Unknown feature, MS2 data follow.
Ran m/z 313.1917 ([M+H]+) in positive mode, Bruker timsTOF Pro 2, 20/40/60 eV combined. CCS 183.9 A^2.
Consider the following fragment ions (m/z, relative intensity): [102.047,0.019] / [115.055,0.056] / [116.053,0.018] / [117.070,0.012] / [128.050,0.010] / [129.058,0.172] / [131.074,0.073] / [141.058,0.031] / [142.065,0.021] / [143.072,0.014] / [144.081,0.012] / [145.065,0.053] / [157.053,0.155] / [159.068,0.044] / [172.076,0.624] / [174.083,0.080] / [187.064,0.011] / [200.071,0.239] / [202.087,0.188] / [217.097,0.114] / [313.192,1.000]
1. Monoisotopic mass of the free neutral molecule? 312.1838
2. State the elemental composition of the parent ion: C19H25N2O2+
3. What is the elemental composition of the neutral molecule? C19H24N2O2
4. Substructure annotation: amide; methoxy; benzene ring; pyridine
5. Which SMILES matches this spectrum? COc1ccc2nc(C)c(C(=O)NC3CCC(C)CC3)cc2c1
